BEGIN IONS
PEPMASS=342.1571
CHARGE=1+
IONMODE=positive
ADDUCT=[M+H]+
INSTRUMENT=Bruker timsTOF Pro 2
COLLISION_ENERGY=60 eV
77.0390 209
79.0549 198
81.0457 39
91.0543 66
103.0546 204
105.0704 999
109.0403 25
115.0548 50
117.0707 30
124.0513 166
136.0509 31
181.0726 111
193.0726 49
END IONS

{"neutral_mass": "341.1488", "precursor_ion": "C17H20N5O3+", "fragments": "181.0726 C7H9N4O2+; 105.0704 C8H9+; 103.0546 C8H7+; 79.0549 C6H7+; 77.0390 C6H5+", "diagnostic_ions": "91.0543 = benzyl/tropylium; 77.0390 = phenyl", "formula": "C17H19N5O3", "rdbe": "11", "class": "Imidazopyrimidines", "groups": "amide; benzene ring; imidazole; pyrimidine", "smiles": "CC(NC(=O)Cn1cnc2c1c(=O)n(C)c(=O)n2C)c1ccccc1"}
